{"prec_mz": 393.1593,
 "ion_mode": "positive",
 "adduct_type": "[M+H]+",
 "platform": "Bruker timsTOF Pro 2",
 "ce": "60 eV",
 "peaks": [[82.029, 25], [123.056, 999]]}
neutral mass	392.1518
formula	C18H24N4O4S
rdbe	9
smiles	CCOc1ccc(S(=O)(=O)N2CCN(C(=O)c3cnn(C)c3C)CC2)cc1
